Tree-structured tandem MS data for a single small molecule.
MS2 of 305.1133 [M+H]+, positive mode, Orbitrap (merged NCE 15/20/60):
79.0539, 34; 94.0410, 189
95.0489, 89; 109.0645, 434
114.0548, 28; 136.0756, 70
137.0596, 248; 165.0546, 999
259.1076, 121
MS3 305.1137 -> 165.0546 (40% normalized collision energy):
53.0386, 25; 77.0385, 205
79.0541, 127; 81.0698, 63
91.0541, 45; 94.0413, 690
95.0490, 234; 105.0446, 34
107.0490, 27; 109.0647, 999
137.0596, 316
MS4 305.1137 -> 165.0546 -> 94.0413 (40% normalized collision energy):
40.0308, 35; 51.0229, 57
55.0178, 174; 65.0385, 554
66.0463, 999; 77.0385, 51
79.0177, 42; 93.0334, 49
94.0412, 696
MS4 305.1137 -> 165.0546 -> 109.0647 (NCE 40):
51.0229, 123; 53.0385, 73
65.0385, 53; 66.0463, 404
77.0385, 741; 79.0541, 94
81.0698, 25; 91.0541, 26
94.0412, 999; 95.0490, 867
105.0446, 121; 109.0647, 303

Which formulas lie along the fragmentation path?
C15H17N2O5+ -(C6H8N2O2)-> C9H9O3+ -(C3H3O2)-> C6H6O+
C15H17N2O5+ -(C6H8N2O2)-> C9H9O3+ -(C2O2)-> C7H9O+
Q: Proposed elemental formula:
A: C15H16N2O5
Q: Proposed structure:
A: COc1ccc(C(NC(=O)Cc2cc(C)on2)C(=O)O)cc1
